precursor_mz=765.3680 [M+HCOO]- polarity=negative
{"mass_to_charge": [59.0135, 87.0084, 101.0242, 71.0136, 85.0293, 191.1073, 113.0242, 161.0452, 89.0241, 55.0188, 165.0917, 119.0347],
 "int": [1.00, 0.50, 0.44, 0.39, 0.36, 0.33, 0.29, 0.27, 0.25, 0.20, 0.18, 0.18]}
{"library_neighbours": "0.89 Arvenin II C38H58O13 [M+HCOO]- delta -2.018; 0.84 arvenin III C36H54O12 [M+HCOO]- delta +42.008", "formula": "C38H56O13", "fragments": "101.0242 C4H5O3-; 87.0084 C3H3O3-; 59.0135 C2H3O2-", "diagnostic_ions": "113.0242 = hexuronic-acid or hexose ring fragment, 59.0135 = acetate or sugar cross-ring ion", "np_class": "Terpenoids; Triterpenoids; Cucurbitane triterpenoids", "smiles": "CC(=O)OC(C)(C)C=CC(=O)C(C)(O)C1C(O)CC2(C)C3CC=C4C(CC(OC5OC(CO)C(O)C(O)C5O)C(=O)C4(C)C)C3(C)C(=O)CC12C", "name": "Arvenin I", "reported_from": "Citrullus colocynthis, Iberis umbellata", "instrument": "Orbitrap ID-X, MSn scans merged into one pseudo-MS2", "collision_energy": "NCE 20/30/40/60 merged"}
